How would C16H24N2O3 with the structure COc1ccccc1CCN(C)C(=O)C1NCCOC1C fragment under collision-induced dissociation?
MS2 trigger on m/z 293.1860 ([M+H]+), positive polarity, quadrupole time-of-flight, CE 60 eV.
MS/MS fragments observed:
S >30%: 79.055,100.077,103.055,105.071,135.081
M 5-30%: 77.040,82.066,120.059
Collision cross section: 160.9
